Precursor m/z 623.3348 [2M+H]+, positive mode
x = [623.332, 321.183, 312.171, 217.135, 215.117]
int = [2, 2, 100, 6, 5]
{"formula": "C18H21N3O2", "precursor_ion": "C36H43N6O4+", "fragments": "312.171 C18H22N3O2+, 217.135 C13H17N2O+, 215.117 C13H15N2O+", "smiles": "O=C(NCc1ccc(Cn2ccccc2=O)cc1)NCC1CC1", "instrument": "Bruker timsTOF Pro 2", "collision_energy": "20 eV", "ccs": "237.5"}
